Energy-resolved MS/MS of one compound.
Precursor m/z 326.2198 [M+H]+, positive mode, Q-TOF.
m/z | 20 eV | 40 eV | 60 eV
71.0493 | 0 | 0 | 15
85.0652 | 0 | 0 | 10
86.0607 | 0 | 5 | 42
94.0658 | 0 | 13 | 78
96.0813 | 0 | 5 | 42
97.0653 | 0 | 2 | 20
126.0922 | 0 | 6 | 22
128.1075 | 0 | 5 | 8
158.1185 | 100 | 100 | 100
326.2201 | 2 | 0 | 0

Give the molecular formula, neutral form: C15H27N5O3. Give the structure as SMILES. COCC1CC(OC)CN1Cc1nnnn1CC1CCOCC1.
